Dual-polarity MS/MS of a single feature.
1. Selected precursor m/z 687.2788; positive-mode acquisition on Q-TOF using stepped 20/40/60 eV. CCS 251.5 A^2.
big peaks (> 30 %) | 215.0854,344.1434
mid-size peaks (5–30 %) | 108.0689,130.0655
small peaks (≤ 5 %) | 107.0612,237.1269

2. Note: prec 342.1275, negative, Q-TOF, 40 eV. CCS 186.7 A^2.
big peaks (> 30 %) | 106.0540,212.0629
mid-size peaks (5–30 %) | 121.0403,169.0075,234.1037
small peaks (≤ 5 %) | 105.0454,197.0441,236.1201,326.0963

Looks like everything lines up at 343.1358 from 687.2788 as [2M+H]+; 343.1348 from 342.1275 as [M-H]- neutral.
Q: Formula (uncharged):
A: C18H21N3O2S
Q: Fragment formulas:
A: from the [2M+H]+ precursor, 130.0655 C9H8N+; 108.0689 C6H8N2+; 107.0612 C6H7N2+
Q: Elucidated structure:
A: c1(C(C)Nc2cccc(NS(=O)(=O)CCC)c2)cccc(C#N)c1
